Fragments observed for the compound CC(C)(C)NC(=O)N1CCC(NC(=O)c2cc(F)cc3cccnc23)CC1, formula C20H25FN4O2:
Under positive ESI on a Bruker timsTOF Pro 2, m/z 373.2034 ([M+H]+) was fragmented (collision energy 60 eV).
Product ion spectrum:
84.0817 12 [C5H10N+] | 126.0346 6 | 146.0406 48 [C9H5FN+] | 154.0406 3 | 173.0516 92 [C10H6FN2+] | 174.0357 100 [C10H5FNO+]
